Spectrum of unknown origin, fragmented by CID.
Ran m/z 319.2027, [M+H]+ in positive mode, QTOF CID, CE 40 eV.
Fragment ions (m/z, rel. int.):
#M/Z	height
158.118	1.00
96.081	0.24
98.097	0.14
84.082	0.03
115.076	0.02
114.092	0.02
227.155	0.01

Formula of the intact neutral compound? C18H26N2O3. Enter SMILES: O=C(CN1CCCC(OCCO)C1)N1CCc2ccccc2C1.
